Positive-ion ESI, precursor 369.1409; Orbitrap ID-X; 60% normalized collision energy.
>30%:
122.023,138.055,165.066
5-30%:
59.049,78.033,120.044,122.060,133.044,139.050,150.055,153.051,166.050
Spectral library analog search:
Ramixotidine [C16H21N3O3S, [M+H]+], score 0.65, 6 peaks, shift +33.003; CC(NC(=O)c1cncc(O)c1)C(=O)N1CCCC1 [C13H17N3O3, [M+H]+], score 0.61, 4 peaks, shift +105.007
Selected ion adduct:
[M+H]+
Which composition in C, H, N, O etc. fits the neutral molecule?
C18H19F3N2O3
Resolved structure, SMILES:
C(=O)(NC(C)c1cccc(C(F)(F)F)c1)c1ccc(=O)n(CCOC)c1
